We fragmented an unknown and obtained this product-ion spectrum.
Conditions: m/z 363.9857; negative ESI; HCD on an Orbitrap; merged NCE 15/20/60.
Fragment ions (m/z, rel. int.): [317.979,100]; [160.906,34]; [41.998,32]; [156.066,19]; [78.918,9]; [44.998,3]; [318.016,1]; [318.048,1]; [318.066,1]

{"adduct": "[M+HCOO]-", "neutral_mass": "318.9878", "precursor_ion": "C12H15BrNO5S-", "fragments": "317.979 C11H13BrNO3S-; 160.906 C4H2BrS-; 156.066 C7H10NO3-; 78.918 Br-; 41.998 CNO-", "neutral_losses": "CH2O2 (formic acid from the adduct) to 317.979", "diagnostic_ions": "78.918 = bromide, 41.998 = cyanate", "formula": "C11H14BrNO3S", "rdbe": "5", "groups": "amide, alcohol, thiophene, aryl bromide", "smiles": "O=C(NCC1(O)CCOCC1)c1cc(Br)cs1"}
